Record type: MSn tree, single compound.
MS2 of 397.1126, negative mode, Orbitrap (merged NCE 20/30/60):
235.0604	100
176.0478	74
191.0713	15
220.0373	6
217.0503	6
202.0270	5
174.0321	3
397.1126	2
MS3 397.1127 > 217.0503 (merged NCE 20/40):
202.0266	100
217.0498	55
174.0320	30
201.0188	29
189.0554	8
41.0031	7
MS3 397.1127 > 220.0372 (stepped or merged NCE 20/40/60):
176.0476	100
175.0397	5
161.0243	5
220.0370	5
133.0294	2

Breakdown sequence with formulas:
C18H21O10- -(C6H12O6)-> C12H9O4-
C18H21O10- -(C7H13O5)-> C11H8O5-
{"adduct": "[M-H]-", "formula": "C18H22O10", "class": "Organic oxygen compounds > Organooxygen compounds > Carbohydrates and carbohydrate conjugates", "name": "Cnidioside B", "smiles": "COc1c(OC2OC(CO)C(O)C(O)C2O)c(CCC(=O)O)cc2ccoc12"}
